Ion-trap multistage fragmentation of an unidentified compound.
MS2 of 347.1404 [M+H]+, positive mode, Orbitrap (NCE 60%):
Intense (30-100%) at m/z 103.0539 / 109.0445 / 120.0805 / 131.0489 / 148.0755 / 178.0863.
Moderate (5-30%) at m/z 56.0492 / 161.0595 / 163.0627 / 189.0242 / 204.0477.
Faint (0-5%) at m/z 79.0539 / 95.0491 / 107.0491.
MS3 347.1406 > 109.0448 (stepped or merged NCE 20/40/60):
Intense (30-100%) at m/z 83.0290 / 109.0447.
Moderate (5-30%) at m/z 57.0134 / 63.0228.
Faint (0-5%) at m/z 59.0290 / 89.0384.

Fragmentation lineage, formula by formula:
C18H20FN2O4+ -(C11H14N2O4)-> C7H6F+
Question: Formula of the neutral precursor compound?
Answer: C18H19FN2O4
Question: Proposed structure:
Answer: CC(O)(CNC(=O)NCc1ccc(F)cc1)c1ccc2c(c1)OCO2
